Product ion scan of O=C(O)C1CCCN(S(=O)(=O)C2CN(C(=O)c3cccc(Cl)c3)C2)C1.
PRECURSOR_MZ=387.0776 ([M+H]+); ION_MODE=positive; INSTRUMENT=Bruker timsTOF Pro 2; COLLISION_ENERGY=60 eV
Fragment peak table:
| m/z | height % | Ion |
| ----- | ----- | ----- |
| 74.0159 | 2.7 | C6H2+ |
| 75.0234 | 8.9 | C6H3+ |
| 96.0812 | 2.5 | C6H10N+ |
| 110.9997 | 100.0 | C6H4Cl+ |
| 122.0970 | 2.9 |  |
| 123.1046 | 2.0 |  |
| 138.9948 | 81.6 | C7H4ClO+ |
| 142.0862 | 3.4 |  |
